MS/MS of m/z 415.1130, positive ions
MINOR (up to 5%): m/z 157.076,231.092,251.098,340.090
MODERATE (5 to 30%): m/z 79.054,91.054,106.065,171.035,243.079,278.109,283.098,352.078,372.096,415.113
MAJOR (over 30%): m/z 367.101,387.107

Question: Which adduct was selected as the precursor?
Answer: [M+H]+
Question: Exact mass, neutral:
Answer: 414.1063
Question: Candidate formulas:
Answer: C22H15FN6S (-1.4 ppm), C13H23F5N2O3S2 (-3.1 ppm), C14H14ClF3N10 (+3.3 ppm), C21H22N2O3S2 (-3.5 ppm), C15H20FN6O3PS (+4.3 ppm); 117 CHNOPSFCl formulas within 5 ppm
Question: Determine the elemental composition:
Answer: C22H15FN6S
Question: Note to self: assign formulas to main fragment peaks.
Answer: 243.079 C11H8FN6+, 171.035 C10H4FN2+, 91.054 C7H7+, 79.054 C6H7+
Question: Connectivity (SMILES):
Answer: Cc1ccc(-n2nnnc2-c2cnc(-c3cccs3)nc2-c2ccccc2F)cc1
Question: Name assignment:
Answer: 4-(2-fluorophenyl)-5-[1-(4-methylphenyl)-1H-tetraazol-5-yl]-2-(2-thienyl)pyrimidine
Question: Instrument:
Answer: Orbitrap ID-X, MSn scans merged into one pseudo-MS2
Question: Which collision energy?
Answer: NCE 20/30/40/60 merged
